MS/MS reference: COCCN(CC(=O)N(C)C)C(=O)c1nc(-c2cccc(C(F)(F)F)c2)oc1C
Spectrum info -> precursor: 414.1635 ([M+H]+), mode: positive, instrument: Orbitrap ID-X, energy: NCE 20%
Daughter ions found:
abundant [above 30% of base peak]: 369.105 [C17H16F3N2O4+]	341.110 [C16H16F3N2O3+]
less abundant [5-30%]: 272.053
low abundance [below 5%]: 163.099
